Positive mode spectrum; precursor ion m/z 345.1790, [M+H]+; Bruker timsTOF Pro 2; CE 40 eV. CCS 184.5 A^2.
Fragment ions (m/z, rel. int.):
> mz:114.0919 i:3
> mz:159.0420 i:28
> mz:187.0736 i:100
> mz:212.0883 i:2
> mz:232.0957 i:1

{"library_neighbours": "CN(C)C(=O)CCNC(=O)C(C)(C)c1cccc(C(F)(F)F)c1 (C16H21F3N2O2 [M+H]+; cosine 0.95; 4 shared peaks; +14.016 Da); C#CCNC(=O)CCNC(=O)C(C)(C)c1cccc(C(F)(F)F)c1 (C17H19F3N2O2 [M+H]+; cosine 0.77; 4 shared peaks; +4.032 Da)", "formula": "C17H23F3N2O2", "smiles": "CC(C)NC(=O)CCNC(=O)C(C)(C)c1cccc(C(F)(F)F)c1"}
